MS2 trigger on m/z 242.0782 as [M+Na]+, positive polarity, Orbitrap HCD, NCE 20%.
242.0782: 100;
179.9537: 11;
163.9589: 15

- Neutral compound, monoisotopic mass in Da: 219.0895
- Which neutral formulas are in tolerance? C7H14ClN5O (+1.3 ppm), C10H15F2NS (-1.6 ppm), C12H13NO3 (-2.6 ppm), C7H13F4NO2 (+3.4 ppm); 5 CHNOPSFCl formulas within 5 ppm
- Formula: C12H13NO3
